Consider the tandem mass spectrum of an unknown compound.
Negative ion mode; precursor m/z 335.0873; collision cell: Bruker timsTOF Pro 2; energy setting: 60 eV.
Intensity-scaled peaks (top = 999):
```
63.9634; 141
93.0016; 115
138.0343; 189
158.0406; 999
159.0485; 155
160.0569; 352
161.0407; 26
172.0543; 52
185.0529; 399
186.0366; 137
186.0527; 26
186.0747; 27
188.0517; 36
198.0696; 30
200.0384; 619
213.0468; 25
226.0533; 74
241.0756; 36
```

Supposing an [M-H]- ion, M works out to 335.0873 + 1.0073 = 336.0946 Da.
91 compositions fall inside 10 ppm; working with C16H17FN2O3S (+0.5 ppm; RDBE 9).
Assigned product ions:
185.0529 C11H6FN2-, loss of C5H10O3S
160.0569 C10H7FN-, loss of C6H9NO3S
158.0406 C10H5FN-, loss of C6H11NO3S
138.0343 C10H4N-, loss of C6H12FNO3S
63.9634 O2S-, loss of C16H16FN2O
Matched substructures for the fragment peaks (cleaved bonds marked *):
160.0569 *c1c[nH]cc1-c1ccc(F)cc1
158.0406 *c1c[nH]cc1-c1ccc(F)cc1
138.0343 *c1ccc(-c2c[nH]cc2*)cc1
Answer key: 3-[3-(ethanesulfonyl)azetidine-1-carbonyl]-4-(4-fluorophenyl)-1H-pyrrole (C16H17FN2O3S); SMILES CCS(=O)(=O)C1CN(C(=O)c2c[nH]cc2-c2ccc(F)cc2)C1
